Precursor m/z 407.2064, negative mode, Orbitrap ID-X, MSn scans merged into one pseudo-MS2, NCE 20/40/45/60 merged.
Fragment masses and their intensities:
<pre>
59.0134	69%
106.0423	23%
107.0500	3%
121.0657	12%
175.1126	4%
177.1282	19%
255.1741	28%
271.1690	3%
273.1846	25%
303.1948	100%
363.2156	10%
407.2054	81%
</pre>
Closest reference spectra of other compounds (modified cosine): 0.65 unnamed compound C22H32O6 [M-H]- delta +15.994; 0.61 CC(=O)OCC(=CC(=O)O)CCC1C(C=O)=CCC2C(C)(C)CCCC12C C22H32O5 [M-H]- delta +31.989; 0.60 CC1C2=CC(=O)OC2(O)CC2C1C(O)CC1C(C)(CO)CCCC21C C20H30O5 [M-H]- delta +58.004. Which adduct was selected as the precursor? [M-H]-. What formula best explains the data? C22H32O7. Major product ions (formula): 303.1948 C19H27O3-; 273.1846 C18H25O2-; 255.1741 C18H23O-; 106.0423 C7H6O-; 59.0134 C2H3O2-. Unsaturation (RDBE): 7. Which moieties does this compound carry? ester; lactone; alcohol. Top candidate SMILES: CC(=O)OC1C(O)C2C(C)C3=CC(=O)OC3(O)CC2C2(C)CCCC(C)(CO)C12.
